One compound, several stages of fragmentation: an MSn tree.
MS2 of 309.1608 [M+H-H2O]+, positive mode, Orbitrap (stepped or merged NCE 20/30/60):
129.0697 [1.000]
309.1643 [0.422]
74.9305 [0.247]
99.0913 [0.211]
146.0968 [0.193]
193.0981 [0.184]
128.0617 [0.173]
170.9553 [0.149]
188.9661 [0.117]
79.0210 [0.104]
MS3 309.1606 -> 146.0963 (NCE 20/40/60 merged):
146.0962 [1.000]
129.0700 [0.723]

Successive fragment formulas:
C19H21N2O2+ -(C9H9NO2)-> C10H12N+
{"formula": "C19H22N2O3", "smiles": "CCOc1ccc(NC(=O)NCC2(O)Cc3ccccc3C2)cc1"}
